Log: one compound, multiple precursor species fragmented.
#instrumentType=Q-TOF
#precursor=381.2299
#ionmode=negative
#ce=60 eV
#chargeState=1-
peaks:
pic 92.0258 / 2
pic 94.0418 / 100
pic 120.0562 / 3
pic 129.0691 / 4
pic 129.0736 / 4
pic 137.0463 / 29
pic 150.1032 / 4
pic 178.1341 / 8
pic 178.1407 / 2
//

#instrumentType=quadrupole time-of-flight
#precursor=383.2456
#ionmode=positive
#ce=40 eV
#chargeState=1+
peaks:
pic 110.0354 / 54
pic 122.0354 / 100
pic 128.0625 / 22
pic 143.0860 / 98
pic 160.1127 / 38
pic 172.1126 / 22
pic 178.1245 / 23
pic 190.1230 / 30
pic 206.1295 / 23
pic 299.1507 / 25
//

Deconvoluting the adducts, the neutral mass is 382.2372 from 381.2299 as [M-H]-, 382.2383 from 383.2456 as [M+H]+.
Q: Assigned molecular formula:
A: C22H30N4O2
Q: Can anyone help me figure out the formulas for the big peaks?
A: from the [M-H]- precursor, 178.1341 C10H16N3-, 150.1032 C8H12N3-, 137.0463 C5H5N4O-, 129.0691 C10H9-, 94.0418 C4H4N3-
Q: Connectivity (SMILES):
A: O=C(NCC1(c2ccccc2)CC(O)C1)c1cnn2c1NCCC2C(C)(C)C
